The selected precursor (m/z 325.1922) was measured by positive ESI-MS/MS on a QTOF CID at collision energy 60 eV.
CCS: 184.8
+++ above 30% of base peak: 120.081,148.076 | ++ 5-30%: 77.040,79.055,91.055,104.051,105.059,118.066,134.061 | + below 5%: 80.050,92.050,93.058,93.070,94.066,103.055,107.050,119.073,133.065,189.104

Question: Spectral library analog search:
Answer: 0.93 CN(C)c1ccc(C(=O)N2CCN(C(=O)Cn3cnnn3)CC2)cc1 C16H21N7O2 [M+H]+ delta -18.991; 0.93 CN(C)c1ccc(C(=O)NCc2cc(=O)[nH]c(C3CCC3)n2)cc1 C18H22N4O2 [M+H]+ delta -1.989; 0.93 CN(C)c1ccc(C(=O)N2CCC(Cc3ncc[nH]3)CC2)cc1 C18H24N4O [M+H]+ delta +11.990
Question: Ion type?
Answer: [M+H]+
Question: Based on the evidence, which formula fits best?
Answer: C20H24N2O2
Question: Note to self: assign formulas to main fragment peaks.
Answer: 148.076 C9H10NO+, 120.081 C8H10N+, 105.059 C7H7N+
Question: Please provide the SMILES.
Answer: O=C(c1ccc(N(C)C)cc1)N1CCC(Oc2ccccc2)CC1
